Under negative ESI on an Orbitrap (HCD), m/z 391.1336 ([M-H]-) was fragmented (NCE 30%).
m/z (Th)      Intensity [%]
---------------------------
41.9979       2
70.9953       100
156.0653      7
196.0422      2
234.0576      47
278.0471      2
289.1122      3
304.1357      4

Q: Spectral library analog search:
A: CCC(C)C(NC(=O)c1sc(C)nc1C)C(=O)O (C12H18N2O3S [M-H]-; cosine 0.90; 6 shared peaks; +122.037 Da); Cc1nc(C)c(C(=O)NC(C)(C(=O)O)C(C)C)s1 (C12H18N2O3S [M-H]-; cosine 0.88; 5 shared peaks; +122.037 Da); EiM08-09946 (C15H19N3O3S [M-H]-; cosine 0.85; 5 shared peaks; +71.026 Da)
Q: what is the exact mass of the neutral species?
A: 392.1406
Q: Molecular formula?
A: C19H24N2O5S
Q: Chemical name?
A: EiM08-12818
Q: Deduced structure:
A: COc1ccc(-c2nc(C)c(C(=O)NC(CC(C)C)C(=O)O)s2)cc1OC
